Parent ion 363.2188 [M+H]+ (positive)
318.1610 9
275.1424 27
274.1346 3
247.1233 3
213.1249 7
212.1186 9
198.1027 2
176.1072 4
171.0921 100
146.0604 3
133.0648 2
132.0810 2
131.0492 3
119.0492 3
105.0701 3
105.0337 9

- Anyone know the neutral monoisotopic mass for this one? 362.2107
- Top-ranked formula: C22H26N4O
- Assign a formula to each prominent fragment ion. 318.1610 C20H20N3O+; 274.1346 C18H16N3+; 247.1233 C17H15N2+; 212.1186 C13H14N3+; 176.1072 C11H14NO+; 171.0921 C11H11N2+; 105.0701 C8H9+; 105.0337 C7H5O+
- Characteristic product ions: 105.0337 = benzoyl
- Which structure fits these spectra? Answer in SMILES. CC(NCc1cccc(-c2cnn(C)c2)c1)c1ccc(C(=O)N(C)C)cc1
- Name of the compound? N,N-dimethyl-4-[1-({[3-(1-methyl-1H-pyrazol-4-yl)phenyl]methyl}amino)ethyl]benzamide
- Instrument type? Bruker timsTOF Pro 2
- Collision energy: 40 eV
- Collision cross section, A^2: 185.8
